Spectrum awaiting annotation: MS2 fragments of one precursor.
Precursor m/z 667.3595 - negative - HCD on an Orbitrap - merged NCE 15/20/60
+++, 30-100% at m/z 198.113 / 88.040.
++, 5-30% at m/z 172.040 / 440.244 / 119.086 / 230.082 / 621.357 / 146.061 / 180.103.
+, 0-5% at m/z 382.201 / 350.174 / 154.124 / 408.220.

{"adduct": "[M+HCOO]-", "neutral_mass": "622.3618", "precursor_ion": "C37H51N2O9-", "fragments": "621.357 C36H49N2O7-; 440.244 C26H34NO5-; 198.113 C10H16NO3-; 180.103 C10H14NO2-; 154.124 C9H16NO-; 146.061 C9H8NO-; 88.040 C3H6NO2-", "neutral_losses": "CH2O2 (formic acid from the adduct) to 621.357", "formula": "C36H50N2O7", "rdbe": "13", "class": "Macrolactams", "np_class": "Polyketides; Macrolides", "groups": "ester; amide; lactam; phenol; alcohol; methoxy; benzene ring", "smiles": "N(C(=O)C1CCCCC1)C(C)C(=O)OC1CC=CC=CC=CC(OC)CC(=O)Nc2cc(O)cc(c2)CCC=C(C)C(O)C1C", "name": "Trienomycin A"}
